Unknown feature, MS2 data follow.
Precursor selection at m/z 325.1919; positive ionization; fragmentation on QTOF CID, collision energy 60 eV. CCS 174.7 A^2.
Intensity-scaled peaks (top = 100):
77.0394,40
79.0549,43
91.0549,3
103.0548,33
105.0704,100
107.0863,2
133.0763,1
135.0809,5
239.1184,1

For [M+H]+ the neutral molecule weighs 325.1919 - 1.0073 = 324.1846.
Q: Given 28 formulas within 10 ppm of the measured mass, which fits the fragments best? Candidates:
C13H24N8S +0.5 ppm, 100%
C17H25FN2O3 -0.9 ppm, 100%
C20H24N2O2 +2.6 ppm, 100%
C15H25ClN6 +5.2 ppm, 100%
C15H22F2N6 -8.6 ppm, 100%
Tied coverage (C20H24N2O2 / C13H24N8S). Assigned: C20H24N2O2 | +2.6 ppm | RDBE 10
Observed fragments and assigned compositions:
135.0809 C9H11O+, loss of C11H14N2O
105.0704 C8H9+, loss of C12H16N2O2
103.0548 C8H7+, loss of C12H18N2O2
91.0549 C7H7+, loss of C13H18N2O2; benzyl/tropylium
79.0549 C6H7+, loss of C14H18N2O2
77.0394 C6H5+, loss of C14H20N2O2; phenyl
Likely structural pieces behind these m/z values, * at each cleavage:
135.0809 *Cc1cc(C)ccc1OC
105.0704 *Cc1cc(C)ccc1*
103.0548 *Cc1cc(C)ccc1*
91.0549 *c1ccc(C)cc1*
Confirmed: COc1ccc(C)cc1CN1CCCN(C(C)=O)c2ccccc21 (C20H24N2O2).
